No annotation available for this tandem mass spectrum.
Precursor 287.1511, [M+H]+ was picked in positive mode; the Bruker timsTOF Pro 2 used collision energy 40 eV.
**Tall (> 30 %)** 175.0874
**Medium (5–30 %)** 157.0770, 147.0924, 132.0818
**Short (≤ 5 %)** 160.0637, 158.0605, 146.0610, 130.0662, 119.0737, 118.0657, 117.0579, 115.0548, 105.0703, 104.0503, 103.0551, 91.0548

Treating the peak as [M+H]+ leaves a neutral of 287.1511 - 1.0073 = 286.1438 Da.
23 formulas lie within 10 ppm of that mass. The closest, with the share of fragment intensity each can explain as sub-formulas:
C15H18N4O2 +3.0 ppm, 100%
C10H19ClN8 +6.0 ppm, 93%
C8H15FN10O +8.4 ppm, 100%
Coverage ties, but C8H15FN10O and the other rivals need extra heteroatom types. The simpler C15H18N4O2 is right (+3.0 ppm; RDBE 9).
Candidate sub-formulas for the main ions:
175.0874 C10H11N2O+, loss of C5H8N2O
157.0770 C10H9N2+, loss of C5H10N2O2
147.0924 C9H11N2+, loss of C6H8N2O2
146.0610 C9H8NO+, loss of C6H11N3O
132.0818 C9H10N+, loss of C6H9N3O2
130.0662 C9H8N+, loss of C6H11N3O2
117.0579 C8H7N+, loss of C7H12N3O2
Assign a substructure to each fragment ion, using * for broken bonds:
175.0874 *CNc1ccc2c(c1)CCNC2=O
146.0610 *c1ccc2c(c1)CCNC2=O
The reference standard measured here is 6-({[3-(propan-2-yl)-1,2,4-oxadiazol-5-yl]methyl}amino)-1,2,3,4-tetrahydroisoquinolin-1-one, C15H18N4O2, CC(C)c1noc(CNc2ccc3c(c2)CCNC3=O)n1.
